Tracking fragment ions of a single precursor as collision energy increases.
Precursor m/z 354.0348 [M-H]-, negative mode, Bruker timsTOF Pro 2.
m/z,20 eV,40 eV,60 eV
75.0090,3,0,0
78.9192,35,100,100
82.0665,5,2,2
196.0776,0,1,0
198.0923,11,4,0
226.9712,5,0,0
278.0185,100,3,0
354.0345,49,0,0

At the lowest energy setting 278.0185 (C13H13BrNO-) is the base peak; at the highest, 78.9192 (Br-) is.
What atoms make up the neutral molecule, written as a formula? C15H18BrNO4. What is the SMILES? COCC1(C(=O)O)CCCN1C(=O)c1ccc(C)c(Br)c1.
